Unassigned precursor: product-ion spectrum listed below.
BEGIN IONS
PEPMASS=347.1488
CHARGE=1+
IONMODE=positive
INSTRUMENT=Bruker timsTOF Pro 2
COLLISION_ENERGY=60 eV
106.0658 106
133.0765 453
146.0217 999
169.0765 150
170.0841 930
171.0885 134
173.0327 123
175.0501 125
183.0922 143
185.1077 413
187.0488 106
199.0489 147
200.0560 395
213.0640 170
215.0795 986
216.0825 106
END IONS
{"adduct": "[M+H]+", "fragments": "215.0795 C10H10F3N2+; 170.0841 C11H10N2+; 146.0217 C6H3F3N+", "formula": "C18H17F3N4", "rdbe": "11", "smiles": "Cc1ccc2[nH]c(C3CCCN3c3ccc(C(F)(F)F)cn3)nc2c1", "name": "5-methyl-2-{1-[5-(trifluoromethyl)pyridin-2-yl]pyrrolidin-2-yl}-1H-1,3-benzodiazole"}
